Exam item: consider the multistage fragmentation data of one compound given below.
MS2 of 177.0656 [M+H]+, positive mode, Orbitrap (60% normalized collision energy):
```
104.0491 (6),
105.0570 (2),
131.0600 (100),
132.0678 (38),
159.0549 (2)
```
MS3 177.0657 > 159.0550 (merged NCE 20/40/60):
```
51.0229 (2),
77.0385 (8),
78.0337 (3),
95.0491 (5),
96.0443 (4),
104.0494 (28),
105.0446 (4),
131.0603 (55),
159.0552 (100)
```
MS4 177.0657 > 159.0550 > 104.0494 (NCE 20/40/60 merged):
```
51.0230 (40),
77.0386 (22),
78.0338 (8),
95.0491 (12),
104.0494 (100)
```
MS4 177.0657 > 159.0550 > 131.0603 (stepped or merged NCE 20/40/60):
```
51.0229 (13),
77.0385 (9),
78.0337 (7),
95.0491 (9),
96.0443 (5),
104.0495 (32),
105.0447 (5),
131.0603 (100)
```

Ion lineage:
C9H9N2O2+ -(H2O)-> C9H7N2O+ -(C2HNO)-> C7H6N+
C9H9N2O2+ -(H2O)-> C9H7N2O+ -(CO)-> C8H7N2+
Q: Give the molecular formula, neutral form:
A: C9H8N2O2
Q: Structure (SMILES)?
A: O=C(O)Cc1c[nH]c2cnccc12
